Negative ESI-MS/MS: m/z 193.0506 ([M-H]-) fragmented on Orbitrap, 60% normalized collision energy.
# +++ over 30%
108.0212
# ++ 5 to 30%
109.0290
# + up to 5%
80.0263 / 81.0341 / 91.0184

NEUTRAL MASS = 194.0579
FORMULA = C10H10O4
PRECURSOR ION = C10H9O4-
GROUPS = carboxylic acid; benzene ring
SMILES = O=C(O)CC1COc2ccccc2O1
